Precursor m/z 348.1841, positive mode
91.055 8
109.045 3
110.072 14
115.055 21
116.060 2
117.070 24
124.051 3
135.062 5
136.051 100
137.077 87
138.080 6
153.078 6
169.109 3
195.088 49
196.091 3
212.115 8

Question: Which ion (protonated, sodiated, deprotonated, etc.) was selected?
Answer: [M+H]+
Question: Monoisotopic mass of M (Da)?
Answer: 347.1758
Question: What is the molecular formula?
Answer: C17H22FN5O2
Question: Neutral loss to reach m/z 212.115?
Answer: C9H9F
Question: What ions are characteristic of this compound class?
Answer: 109.045 = fluorobenzyl
Question: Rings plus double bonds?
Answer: 9
Question: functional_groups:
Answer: amide, urea, benzene ring, pyrazole, aryl fluoride
Question: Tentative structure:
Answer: CNC(=O)Cn1nc(NC(=O)NC(C)c2ccc(C)c(F)c2)cc1C
Question: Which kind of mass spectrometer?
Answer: Bruker timsTOF Pro 2
Question: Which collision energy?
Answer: 40 eV
Question: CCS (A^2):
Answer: 187.9
